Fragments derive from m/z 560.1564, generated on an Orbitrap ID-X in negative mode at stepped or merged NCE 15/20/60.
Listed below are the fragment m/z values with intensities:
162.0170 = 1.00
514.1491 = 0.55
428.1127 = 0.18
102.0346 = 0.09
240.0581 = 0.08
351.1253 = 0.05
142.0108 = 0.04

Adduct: [M+HCOO]-
Candidate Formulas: C16H31F5N5O2PS2 (+1.0 ppm), C27H25ClF3N3O2 (-1.1 ppm), C19H31FNO12P (+2.7 ppm), C25H27ClFN5O2S (+4.6 ppm), C22H30NO11P (+4.9 ppm); 207 CHNOPSFCl formulas within 5 ppm
Formula: C27H25ClF3N3O2
Precursor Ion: C28H26ClF3N3O4-
Fragments: 514.1491 C27H24ClF3N3O2-, 351.1253 C21H20ClN2O-, 162.0170 C6H3F3NO-, 142.0108 C6H2F2NO-, 102.0346 C7H4N-
Neutral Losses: CH2O2 (formic acid from the adduct) to 514.1491
Rdbe: 15
Smiles: CC(NC(=O)C(C)(C)Oc1ccc(C(F)(F)F)cn1)C(Cc1ccc(Cl)cc1)c1cccc(C#N)c1
